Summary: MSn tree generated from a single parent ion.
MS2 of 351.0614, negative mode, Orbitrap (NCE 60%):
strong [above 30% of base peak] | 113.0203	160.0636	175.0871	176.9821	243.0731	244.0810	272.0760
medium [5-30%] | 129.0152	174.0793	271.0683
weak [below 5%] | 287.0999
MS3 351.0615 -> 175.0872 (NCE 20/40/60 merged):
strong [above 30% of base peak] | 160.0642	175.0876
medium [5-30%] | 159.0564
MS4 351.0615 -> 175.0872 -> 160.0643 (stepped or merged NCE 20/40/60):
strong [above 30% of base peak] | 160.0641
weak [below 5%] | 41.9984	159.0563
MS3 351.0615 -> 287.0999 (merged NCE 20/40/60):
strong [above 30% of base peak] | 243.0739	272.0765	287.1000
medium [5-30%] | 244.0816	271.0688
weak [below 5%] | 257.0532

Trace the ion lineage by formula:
C16H13F2N2O3S- -(C6H2F2O2S)-> C10H11N2O- -(CH3)-> C9H8N2O-
{"adduct": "[M-H]-", "formula": "C16H14F2N2O3S", "smiles": "O=C1CCc2cc(NS(=O)(=O)c3cc(F)cc(F)c3)ccc2N1C"}
